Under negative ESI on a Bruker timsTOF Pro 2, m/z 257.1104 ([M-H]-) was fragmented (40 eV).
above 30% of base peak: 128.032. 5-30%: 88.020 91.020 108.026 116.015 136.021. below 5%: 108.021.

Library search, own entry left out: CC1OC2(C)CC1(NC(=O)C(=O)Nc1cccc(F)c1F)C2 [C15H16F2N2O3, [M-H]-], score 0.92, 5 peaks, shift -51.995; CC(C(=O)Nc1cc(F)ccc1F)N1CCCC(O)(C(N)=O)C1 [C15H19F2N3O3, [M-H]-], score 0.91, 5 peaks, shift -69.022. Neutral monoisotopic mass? 258.1180. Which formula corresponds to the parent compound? C12H16F2N2O2. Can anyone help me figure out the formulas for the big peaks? 136.021 C7H3FNO-, 128.032 C6H4F2N-. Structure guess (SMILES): CC(C)(CO)NCC(=O)Nc1ccc(F)cc1F.
